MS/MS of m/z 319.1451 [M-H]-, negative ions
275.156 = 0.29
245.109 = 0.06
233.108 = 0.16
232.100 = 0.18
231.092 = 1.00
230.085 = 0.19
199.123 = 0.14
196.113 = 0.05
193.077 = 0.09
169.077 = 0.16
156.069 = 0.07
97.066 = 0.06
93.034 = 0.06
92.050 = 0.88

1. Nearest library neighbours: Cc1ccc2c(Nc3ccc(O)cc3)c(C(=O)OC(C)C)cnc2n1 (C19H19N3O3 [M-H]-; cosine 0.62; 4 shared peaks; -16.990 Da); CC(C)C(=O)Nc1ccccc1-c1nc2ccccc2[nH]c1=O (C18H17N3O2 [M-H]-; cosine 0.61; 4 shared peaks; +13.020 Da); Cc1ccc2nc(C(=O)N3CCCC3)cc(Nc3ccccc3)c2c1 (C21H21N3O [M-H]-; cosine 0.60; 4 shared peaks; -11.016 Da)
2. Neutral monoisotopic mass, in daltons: 320.1525
3. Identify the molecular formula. C20H20N2O2
4. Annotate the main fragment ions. 275.156 C19H19N2-, 231.092 C16H11N2-, 230.085 C16H10N2-
5. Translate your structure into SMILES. CCCCc1c(O)cc(-c2ccncc2)n(-c2ccccc2)c1=O
6. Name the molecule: 3-butyl-1-phenyl-4-hydroxy-2(1H)-4',6-bipyridin-2-one
7. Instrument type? Orbitrap ID-X
8. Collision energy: 60% (normalized)
